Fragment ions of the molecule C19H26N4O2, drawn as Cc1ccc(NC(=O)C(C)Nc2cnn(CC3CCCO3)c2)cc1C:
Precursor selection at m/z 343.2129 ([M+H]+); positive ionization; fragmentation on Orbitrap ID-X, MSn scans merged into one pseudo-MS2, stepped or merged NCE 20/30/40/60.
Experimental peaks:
strong (>30%): 194.129
medium (5-30%): 43.018 67.054 83.060 85.065 110.071
weak (<5%): 56.049 57.070
